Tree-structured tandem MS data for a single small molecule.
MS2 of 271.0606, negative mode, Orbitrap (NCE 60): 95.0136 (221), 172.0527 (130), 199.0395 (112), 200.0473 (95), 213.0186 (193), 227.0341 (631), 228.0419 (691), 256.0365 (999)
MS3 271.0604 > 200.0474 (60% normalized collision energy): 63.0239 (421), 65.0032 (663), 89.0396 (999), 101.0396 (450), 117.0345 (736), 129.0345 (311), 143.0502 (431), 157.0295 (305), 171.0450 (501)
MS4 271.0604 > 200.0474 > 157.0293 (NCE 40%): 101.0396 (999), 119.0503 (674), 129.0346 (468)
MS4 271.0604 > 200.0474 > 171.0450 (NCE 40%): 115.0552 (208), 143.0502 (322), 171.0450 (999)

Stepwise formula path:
C15H11O5- -(C3H3O2)-> C12H8O3- -(C2H3O)-> C10H5O2-
C15H11O5- -(C3H3O2)-> C12H8O3- -(CHO)-> C11H7O2-
{"adduct": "[M-H]-", "formula": "C15H12O5", "np_class": "Polyketides > Xanthones", "smiles": "COc1cc(O)c2c(=O)c3c(C)cc(O)cc3oc2c1", "name": "Griseoxanthone C", "main_family": "Trichocomaceae"}
